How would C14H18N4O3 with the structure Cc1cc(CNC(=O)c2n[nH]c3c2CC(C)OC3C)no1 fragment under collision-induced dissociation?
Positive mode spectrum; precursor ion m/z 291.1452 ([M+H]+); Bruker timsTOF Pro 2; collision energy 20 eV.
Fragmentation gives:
* 135.055 [2]
* 161.071 [10]
* 172.087 [2]
* 179.082 [100]
* 208.109 [6]
* 231.122 [3]
* 255.124 [9]
* 273.135 [32]
* 291.145 [20]
CCS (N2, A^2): 168.3
